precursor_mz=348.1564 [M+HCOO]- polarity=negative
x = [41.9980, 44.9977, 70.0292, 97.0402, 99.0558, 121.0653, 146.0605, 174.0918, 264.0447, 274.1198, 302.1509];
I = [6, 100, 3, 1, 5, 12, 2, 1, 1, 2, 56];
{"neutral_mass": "303.1583", "candidate_formulas": "C16H21N3O3 (-0.3 ppm), C14H23F2N3S (+0.4 ppm), C11H22ClN7O (+2.5 ppm); 12 CHNOPSFCl formulas within 5 ppm", "formula": "C16H21N3O3", "neutral_losses": "CH2O2 (formic acid from the adduct) to 302.1509", "rdbe": "8", "groups": "lactam; urea; benzene ring; piperazine", "smiles": "CCc1cccc2c1OCCC2NC(=O)N1CCNC(=O)C1", "instrument": "Orbitrap ID-X", "collision_energy": "stepped or merged NCE 15/20/60"}
